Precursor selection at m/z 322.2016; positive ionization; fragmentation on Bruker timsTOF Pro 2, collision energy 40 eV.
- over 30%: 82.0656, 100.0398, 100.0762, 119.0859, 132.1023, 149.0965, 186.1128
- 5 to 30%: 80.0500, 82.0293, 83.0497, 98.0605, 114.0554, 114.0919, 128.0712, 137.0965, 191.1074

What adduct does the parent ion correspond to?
[M+H]+
Neutral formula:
C18H27NO4
What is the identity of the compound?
1-[(2S,4R)-2-(hydroxymethyl)-4-methoxypyrrolidin-1-yl]-3-(2,3,5-trimethylphenoxy)propan-1-one
What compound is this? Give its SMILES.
COC1CC(CO)N(C(=O)CCOc2cc(C)cc(C)c2C)C1
